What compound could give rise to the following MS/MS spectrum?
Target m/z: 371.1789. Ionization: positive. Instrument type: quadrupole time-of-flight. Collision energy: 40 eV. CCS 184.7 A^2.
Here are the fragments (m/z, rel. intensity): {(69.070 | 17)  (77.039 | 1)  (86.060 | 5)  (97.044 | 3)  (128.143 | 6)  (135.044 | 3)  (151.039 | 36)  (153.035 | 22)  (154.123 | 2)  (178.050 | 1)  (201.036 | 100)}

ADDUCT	[M+H]+
NEUTRAL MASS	370.1704
PRECURSOR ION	C18H25F2N2O4+
FRAGMENTS	201.036 C9H7F2O3+; 153.035 C8H6FO2+; 151.039 C8H7O3+; 128.143 C8H18N+; 86.060 C4H8NO+; 69.070 C5H9+
DIAGNOSTIC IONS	135.044 = methylenedioxybenzyl or methoxybenzoyl
FORMULA	C18H24F2N2O4
RDBE	7
GROUPS	urea, benzene ring
SMILES	CC(C)N(CC1CCC1)C(=O)NCc1cc2c(cc1OC(F)F)OCO2
